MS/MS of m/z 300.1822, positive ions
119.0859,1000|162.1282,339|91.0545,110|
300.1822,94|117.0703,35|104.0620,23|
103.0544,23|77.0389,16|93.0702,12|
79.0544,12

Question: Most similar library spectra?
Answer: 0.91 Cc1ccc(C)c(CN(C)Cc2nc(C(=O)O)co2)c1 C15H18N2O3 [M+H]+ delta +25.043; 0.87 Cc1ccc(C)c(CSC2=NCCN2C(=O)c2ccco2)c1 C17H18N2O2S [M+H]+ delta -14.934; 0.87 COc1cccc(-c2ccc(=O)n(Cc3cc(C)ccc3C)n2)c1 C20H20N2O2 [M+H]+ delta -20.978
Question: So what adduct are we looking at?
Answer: [M+H]+
Question: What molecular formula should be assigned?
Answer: C16H21N5O
Question: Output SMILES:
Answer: C1Cn2c(CN(C)Cc3cc(C)ccc3C)nnc2C(=O)N1
Question: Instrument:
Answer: Bruker timsTOF Pro 2
Question: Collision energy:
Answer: stepped 20/40/60 eV
Question: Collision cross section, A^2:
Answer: 164.9
